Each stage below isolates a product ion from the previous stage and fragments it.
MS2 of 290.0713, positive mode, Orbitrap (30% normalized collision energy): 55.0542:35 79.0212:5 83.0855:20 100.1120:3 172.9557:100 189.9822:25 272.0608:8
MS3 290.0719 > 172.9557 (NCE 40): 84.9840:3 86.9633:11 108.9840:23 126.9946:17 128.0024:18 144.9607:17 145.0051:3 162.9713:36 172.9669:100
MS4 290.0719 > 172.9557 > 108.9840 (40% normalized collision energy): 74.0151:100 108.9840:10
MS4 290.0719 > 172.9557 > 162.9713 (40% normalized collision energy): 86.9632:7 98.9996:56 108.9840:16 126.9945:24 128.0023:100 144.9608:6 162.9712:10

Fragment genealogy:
C13H18Cl2NO2+ -(C6H15NO)-> C7H3Cl2O+ -(CHClO)-> C6H2Cl+
- Precursor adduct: [M+H]+
- Candidate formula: C13H17Cl2NO2
- In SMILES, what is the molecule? CC(C)CC(CO)NC(=O)c1cc(Cl)cc(Cl)c1
